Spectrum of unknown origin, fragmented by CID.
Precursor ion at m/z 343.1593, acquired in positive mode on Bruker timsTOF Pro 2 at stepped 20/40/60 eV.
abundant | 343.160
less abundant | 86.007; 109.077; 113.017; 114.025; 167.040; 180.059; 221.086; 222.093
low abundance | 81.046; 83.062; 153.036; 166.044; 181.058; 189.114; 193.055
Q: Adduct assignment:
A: [M+H]+
Q: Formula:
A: C18H22N4OS
Q: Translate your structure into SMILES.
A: Cc1cn2nc(N3CCC(Oc4c(C)cccc4C)CC3)sc2n1
